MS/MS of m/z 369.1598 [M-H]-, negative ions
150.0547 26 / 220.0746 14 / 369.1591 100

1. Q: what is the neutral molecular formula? C24H22N2O2
2. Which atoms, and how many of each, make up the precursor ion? C24H21N2O2-
3. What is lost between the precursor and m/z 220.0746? C9H11NO
4. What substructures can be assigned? amide; methoxy; benzene ring; indole
5. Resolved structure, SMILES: c1ccc(OC)cc1C(=O)NCC(c1ccccc1)c1c[nH]c2ccccc12
6. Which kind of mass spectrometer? Orbitrap ID-X
7. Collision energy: NCE 20
